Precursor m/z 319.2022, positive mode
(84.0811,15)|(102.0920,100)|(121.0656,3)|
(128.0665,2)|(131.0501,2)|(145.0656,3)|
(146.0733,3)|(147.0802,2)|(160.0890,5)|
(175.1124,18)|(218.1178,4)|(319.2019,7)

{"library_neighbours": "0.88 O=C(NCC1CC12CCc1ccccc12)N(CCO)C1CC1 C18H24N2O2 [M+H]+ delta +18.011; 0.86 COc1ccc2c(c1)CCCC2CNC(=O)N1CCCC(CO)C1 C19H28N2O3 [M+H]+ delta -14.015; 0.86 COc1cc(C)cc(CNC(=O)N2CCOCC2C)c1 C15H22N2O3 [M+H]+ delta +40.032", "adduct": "[M+H]+", "neutral_mass": "318.1943", "formula": "C18H26N2O3", "rdbe": "7", "smiles": "COc1ccc2c(c1)CCCC2CNC(=O)N(CCO)C1CC1", "instrument": "Bruker timsTOF Pro 2", "collision_energy": "stepped 20/40/60 eV", "ccs": "174.2"}
